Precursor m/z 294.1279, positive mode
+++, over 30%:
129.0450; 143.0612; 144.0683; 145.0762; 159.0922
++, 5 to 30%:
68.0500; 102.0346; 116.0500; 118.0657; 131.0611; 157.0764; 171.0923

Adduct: [M+H]+
Formula: C14H19N3O2S
Fragments: 159.0922 C10H11N2+, 145.0762 C9H9N2+, 144.0683 C9H8N2+, 143.0612 C9H7N2+, 129.0450 C8H5N2+
Smiles: CCS(=O)(=O)N1CCCN(c2ccc(C#N)cc2)CC1
Instrument: Bruker timsTOF Pro 2
Collision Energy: 60 eV
Ccs: 166.2
